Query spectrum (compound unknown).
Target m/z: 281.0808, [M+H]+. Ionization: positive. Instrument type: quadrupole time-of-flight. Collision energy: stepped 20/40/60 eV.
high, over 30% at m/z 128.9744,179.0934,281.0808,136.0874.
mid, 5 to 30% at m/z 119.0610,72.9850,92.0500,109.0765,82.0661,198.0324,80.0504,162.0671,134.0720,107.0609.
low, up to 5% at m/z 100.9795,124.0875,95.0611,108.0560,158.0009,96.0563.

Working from [M+H]+: M = 281.0808 - 1.0073 = 280.0735 Da.
formula_candidates=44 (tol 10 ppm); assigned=C12H13ClN4O2; error=+2.9 ppm; rdbe=8
Observed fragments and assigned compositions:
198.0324 C9H9ClNO2+, loss of C3H5N3
179.0934 C8H11N4O+, loss of C4H3ClO
136.0874 C7H10N3+, loss of C5H4ClNO2
128.9744 C5H2ClO2+, loss of C7H12N4
119.0610 C7H7N2+, loss of C5H7ClN2O2
109.0765 C6H9N2+, loss of C6H5ClN2O2
92.0500 C6H6N+, loss of C6H8ClN3O2
82.0661 C5H8N+, loss of C7H6ClN3O2
72.9850 C3H2Cl+, loss of C9H12N4O2
Proposed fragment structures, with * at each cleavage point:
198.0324 *C1CCN(C(=O)c2ccc(Cl)o2)C1
179.0934 *C(=O)N1CCC(c2[nH]ncc2N)C1
128.9744 *C(=O)c1ccc(Cl)o1
All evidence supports C12H13ClN4O2 with the connectivity Nc1cn[nH]c1C1CCN(C(=O)c2ccc(Cl)o2)C1.
